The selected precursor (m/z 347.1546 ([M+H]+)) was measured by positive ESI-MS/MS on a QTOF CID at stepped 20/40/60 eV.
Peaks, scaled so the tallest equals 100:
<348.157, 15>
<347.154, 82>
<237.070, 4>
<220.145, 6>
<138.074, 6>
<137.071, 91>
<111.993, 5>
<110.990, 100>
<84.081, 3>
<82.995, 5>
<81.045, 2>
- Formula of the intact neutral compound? C17H22N4O2S
- Assigned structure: CCc1cc(C(=O)N2CCC(NC(=O)c3ccsc3)CC2)n(C)n1
